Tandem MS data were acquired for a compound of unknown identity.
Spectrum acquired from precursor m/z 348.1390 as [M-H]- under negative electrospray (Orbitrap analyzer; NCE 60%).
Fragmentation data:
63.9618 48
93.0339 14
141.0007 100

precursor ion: C17H22N3O3S-
formula: C17H23N3O3S
groups: amide, sulfone, benzene ring, pyrazole
smiles: Cc1cc(NC(=O)CCCS(=O)(=O)c2ccccc2)n(C(C)C)n1
